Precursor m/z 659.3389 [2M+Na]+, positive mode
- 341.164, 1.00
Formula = C18H23FN2O2
Fragments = 341.164 C18H23FN2NaO2+
Instrument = Bruker timsTOF Pro 2
Collision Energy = 20/40/60 eV combined
Ccs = 250.7
